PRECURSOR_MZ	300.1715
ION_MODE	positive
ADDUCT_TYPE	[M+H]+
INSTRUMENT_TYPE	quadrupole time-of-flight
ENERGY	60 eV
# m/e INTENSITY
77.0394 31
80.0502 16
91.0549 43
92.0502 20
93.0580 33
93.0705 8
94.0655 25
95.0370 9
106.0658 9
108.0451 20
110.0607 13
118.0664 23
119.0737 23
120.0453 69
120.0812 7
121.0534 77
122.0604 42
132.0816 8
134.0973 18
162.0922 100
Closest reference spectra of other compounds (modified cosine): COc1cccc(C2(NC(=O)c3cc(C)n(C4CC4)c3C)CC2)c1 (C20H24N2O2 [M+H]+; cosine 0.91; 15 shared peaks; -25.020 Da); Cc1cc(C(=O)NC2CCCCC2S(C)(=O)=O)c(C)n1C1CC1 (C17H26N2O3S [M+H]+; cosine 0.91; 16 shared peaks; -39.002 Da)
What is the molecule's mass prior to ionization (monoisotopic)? 299.1634
Which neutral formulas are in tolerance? C10H21N9S (+0.5 ppm), C17H21N3O2 (+2.8 ppm), C11H23F2N3O4 (-4.8 ppm), C9H26ClN7S (-5.6 ppm); 21 CHNOPSFCl formulas within 10 ppm
Write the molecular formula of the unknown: C17H21N3O2
Putative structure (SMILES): COc1cnccc1CNC(=O)c1cc(C)n(C2CC2)c1C
Title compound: 1-cyclopropyl-N-[(3-methoxypyridin-4-yl)methyl]-2,5-dimethyl-1H-pyrrole-3-carboxamide
